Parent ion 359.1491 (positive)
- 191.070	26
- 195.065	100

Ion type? [M+H]+
Formulas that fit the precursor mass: C20H22O6 (+0.5 ppm), C13H28ClFN4S2 (-2.7 ppm), C13H19F5N4O2 (-2.8 ppm), C17H14N10 (+4.3 ppm); 41 CHNOPSFCl formulas within 5 ppm
Chemical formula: C20H22O6
Top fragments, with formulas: 195.065 C10H11O4+; 191.070 C11H11O3+
Annotation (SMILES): COc1cc(OC)c(C(=O)C=Cc2ccc(OC)c(OC)c2)c(OC)c1
Name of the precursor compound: 3,4,2',4',6'-PENTAMETHOXYCHALCONE
Which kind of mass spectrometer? Orbitrap ID-X
Collision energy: NCE 30%
